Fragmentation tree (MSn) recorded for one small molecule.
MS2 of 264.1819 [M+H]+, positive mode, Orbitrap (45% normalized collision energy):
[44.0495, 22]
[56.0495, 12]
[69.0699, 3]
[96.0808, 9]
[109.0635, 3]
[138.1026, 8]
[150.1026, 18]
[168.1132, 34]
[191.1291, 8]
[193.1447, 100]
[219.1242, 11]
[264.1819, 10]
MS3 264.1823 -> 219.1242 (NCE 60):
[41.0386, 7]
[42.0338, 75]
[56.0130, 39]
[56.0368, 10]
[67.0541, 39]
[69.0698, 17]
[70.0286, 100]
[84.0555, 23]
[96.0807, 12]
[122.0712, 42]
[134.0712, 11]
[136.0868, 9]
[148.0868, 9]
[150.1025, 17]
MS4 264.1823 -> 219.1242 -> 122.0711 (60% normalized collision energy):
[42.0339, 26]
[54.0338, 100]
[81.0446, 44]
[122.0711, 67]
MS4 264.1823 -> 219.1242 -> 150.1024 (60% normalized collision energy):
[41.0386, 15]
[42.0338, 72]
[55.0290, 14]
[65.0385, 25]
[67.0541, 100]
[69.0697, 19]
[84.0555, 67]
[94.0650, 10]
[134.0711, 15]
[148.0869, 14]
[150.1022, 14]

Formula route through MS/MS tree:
C13H22N5O+ -(C2H7N)-> C11H15N4O+ -(C5H7NO)-> C6H8N3+
C13H22N5O+ -(C2H7N)-> C11H15N4O+ -(C3H3NO)-> C8H12N3+
Molecular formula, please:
C13H21N5O
Output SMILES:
CCNC(=O)N1CCn2c(nnc2C2CCCC2)C1
